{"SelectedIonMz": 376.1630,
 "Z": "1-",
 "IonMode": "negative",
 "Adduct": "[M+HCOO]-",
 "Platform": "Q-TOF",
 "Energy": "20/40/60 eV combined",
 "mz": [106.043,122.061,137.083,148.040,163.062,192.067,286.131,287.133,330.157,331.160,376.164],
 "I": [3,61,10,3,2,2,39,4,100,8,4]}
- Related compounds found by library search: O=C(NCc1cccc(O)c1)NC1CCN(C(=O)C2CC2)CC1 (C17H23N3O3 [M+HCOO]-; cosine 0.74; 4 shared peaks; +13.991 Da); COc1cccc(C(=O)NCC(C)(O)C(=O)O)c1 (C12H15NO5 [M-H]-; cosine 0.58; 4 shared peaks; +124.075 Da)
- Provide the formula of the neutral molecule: C16H21N5O3
- State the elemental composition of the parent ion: C17H22N5O5-
- Which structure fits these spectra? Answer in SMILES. O=C(NCc1ccccc1OCCO)NC1CCc2ncnn2C1
